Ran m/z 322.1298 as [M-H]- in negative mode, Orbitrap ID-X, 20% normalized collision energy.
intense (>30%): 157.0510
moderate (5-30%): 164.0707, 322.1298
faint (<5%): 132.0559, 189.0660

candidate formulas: C9H18F5N5O2 (-3.1 ppm), C11H22ClN5O4 (+3.2 ppm), C17H17N5O2 (-3.6 ppm), C15H16F3N5 (+4.0 ppm), C11H21F4NO5 (+4.6 ppm); 18 CHNOPSFCl formulas within 5 ppm
formula: C17H17N5O2
fragments: 189.0660 C10H9N2O2-, 157.0510 C8H5N4-
groups: phenol, guanidine, benzene ring, imidazole
smiles: CCOc1cc(C2N=C(N)Nc3nc4ccccc4n32)ccc1O
